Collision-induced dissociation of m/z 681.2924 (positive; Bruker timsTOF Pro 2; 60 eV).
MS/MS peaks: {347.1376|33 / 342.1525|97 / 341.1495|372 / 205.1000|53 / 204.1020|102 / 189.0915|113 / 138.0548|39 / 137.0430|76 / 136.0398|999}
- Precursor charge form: [2M+H]+
- Exact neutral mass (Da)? 340.1423
- Identify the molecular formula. C19H20N2O4
- Which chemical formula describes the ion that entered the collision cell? C38H41N4O8+
- Give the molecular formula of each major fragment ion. 341.1495 C19H21N2O4+; 204.1020 C12H14NO2+; 189.0915 C12H13O2+; 138.0548 C7H8NO2+; 136.0398 C7H6NO2+
- Output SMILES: Cn1cc(C(=O)N2CCCC2c2cccc3c2OCCO3)ccc1=O
